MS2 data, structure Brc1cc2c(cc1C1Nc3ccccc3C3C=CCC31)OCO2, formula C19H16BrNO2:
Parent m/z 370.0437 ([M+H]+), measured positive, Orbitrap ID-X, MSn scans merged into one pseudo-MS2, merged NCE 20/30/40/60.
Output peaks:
n          peak_mz    Rel. Int.  Ion
-------------------------------------------
1          212.955    100        C8H6BrO2+
2          224.071    59         C14H10NO2+
3          106.065    58         C7H8N+
4          130.065    46         C9H8N+
5          170.097    38         C12H12N+
6          290.118    35         C19H16NO2+
7          78.046     34         C6H6+
8          167.073    30         C12H9N+
9          225.079    29         C14H11NO2+
10         76.031     28         C6H4+
11         156.081    24         C11H10N+
12         166.065    23         C12H8N+
